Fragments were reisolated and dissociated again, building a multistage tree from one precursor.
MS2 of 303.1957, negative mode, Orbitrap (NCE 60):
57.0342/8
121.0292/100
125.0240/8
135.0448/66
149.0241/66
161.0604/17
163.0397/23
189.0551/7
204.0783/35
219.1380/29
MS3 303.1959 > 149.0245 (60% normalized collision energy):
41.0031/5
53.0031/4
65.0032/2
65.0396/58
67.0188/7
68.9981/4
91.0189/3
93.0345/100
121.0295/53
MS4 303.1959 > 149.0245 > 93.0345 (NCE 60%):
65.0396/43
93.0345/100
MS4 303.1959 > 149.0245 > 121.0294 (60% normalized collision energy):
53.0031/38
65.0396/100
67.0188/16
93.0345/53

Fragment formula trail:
C19H27O3- -(C11H22)-> C8H5O3- -(C2O2)-> C6H5O-
C19H27O3- -(C11H22)-> C8H5O3- -(CO)-> C7H5O2-
{"adduct": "[M-H]-", "formula": "C19H28O3", "class": "Lipids and lipid-like molecules > Prenol lipids > Quinone and hydroquinone lipids", "np_class": "Polyketides / Aromatic polyketides", "name": "Flavoglaucin", "smiles": "CCCCCCCc1c(O)cc(CC=C(C)C)c(O)c1C=O"}
